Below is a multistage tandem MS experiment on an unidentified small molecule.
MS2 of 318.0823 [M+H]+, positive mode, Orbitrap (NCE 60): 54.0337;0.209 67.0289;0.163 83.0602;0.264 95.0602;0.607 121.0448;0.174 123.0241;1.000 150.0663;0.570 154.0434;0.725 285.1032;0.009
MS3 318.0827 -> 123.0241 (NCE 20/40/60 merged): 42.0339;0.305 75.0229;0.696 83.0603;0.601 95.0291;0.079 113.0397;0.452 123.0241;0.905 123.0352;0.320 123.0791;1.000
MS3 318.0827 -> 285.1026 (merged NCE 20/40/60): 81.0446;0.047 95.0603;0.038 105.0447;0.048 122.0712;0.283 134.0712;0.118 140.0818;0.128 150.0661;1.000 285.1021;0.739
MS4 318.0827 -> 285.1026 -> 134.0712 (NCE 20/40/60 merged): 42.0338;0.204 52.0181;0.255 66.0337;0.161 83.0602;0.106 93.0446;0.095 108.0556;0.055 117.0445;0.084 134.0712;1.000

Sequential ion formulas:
C14H13FN5OS+ -(HS)-> C14H12FN5O+
Q: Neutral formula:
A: C14H12FN5OS
Q: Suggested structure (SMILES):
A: Cc1cc(N)nc(SCc2nnc(-c3ccc(F)cc3)o2)n1
